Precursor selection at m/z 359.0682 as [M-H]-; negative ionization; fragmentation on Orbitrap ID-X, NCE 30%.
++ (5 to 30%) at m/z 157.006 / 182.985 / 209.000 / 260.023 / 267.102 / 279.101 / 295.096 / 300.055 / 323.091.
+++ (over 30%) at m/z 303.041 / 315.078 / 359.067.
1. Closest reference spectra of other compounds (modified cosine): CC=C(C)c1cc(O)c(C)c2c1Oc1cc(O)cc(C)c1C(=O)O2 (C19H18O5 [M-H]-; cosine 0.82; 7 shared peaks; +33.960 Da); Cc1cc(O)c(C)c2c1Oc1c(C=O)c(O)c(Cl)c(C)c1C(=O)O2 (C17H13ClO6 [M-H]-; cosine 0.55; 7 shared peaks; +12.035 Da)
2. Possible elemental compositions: C19H17ClO5 (-2.7 ppm), C10H19ClF2N6S2 (-4.0 ppm), C12H16N4O7S (+4.2 ppm); 73 CHNOPSFCl formulas within 5 ppm
3. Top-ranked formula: C19H17ClO5
4. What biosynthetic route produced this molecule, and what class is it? Polyketides / Aromatic polyketides / Depsidones
5. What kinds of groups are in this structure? lactone, phenol, benzene ring, aryl chloride
6. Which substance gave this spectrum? 2-Chlorounguinol
7. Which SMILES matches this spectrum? CC=C(C)c1cc(O)c(C)c2c1Oc1cc(O)c(Cl)c(C)c1C(=O)O2
